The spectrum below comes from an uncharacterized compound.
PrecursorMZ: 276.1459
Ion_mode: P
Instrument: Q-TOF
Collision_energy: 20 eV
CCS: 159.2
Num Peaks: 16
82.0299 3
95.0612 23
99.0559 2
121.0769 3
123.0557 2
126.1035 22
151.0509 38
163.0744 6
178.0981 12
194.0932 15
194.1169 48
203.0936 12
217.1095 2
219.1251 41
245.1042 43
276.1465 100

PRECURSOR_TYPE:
[M+H]+
Best-matching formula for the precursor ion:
C13H18N5O2+
Formula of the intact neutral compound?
C13H17N5O2
Identify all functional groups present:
lactam, secondary amine, pyrazole
Substance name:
(4R,5R)-1-methyl-5-(1-methyl-1H-pyrazol-5-yl)-4-{[(1,2-oxazol-5-yl)methyl]amino}pyrrolidin-2-one
What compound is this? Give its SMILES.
CN1C(=O)CC(NCc2ccno2)C1c1ccnn1C
